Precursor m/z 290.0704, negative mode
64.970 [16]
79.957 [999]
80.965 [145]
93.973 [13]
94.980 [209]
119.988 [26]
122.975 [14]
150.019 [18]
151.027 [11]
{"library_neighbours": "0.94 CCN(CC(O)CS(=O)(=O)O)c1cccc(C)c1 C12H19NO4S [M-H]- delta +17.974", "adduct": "[M-H]-", "formula": "C11H17NO6S", "fragments": "94.980 CH3O3S-; 80.965 HO3S-; 79.957 O3S-", "instrument": "Orbitrap ID-X", "collision_energy": "NCE 60"}
